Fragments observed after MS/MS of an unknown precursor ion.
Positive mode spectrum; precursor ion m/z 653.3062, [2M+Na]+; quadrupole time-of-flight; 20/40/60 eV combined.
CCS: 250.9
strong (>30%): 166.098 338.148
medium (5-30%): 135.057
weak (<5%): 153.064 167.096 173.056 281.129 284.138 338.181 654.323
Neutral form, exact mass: 315.1583. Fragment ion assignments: 338.148 C17H21N3NaO3+; 166.098 C8H12N3O+. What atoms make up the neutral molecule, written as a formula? C17H21N3O3. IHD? 9. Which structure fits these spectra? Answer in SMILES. COCc1c(C(=O)N2CCOCC2C)cnn1-c1ccccc1. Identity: (3S)-4-[5-(methoxymethyl)-1-phenyl-1H-pyrazole-4-carbonyl]-3-methylmorpholine.
